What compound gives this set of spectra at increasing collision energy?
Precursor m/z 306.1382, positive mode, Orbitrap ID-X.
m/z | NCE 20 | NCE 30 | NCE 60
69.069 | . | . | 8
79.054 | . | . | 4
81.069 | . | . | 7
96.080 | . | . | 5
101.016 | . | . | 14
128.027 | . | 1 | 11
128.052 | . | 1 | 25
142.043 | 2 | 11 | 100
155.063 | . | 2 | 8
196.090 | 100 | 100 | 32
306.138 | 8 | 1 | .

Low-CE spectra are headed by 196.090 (C9H14N3S+); high-CE spectra are headed by 142.043 (C5H8N3S+).
adduct	[M+H]+
fragments	196.090 C9H14N3S+, 142.043 C5H8N3S+, 128.027 C4H6N3S+, 101.016 C3H5N2S+
formula	C14H19N5OS
smiles	Cc1cnc(OCC2CCCN(c3nc(C)ns3)C2)nc1
